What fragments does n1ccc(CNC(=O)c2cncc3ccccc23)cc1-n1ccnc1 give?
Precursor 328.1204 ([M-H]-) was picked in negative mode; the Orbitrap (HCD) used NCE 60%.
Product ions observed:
Dominant (above 30% of base peak): 67.0296 [C3H3N2-] 144.0561 [C8H6N3-]
Intermediate (5-30%): 101.0391 128.0500 [C9H6N-]
Minor (below 5%): 41.9980 [CNO-]
